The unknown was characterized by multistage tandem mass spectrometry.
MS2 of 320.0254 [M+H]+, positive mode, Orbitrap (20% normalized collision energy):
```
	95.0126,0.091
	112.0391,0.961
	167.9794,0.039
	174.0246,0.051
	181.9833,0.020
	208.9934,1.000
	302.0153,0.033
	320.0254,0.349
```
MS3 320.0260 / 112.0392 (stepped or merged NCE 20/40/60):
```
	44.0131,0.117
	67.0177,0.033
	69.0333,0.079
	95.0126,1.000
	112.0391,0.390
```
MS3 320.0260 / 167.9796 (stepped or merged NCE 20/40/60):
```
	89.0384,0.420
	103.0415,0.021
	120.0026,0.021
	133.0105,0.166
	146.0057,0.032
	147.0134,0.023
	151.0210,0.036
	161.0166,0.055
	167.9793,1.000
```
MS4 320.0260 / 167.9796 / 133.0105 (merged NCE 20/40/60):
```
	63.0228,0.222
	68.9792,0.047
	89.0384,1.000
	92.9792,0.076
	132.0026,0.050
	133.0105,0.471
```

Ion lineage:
C14H11ClN3O2S+, minus C9H5ClN2S gives C5H6NO2+
1. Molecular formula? C14H10ClN3O2S
2. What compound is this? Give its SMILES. O=C(NNc1nc(-c2ccc(Cl)cc2)cs1)c1ccco1
3. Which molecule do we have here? N'-[4-(4-chlorophenyl)-1,3-thiazol-2-yl]-2-furohydrazide
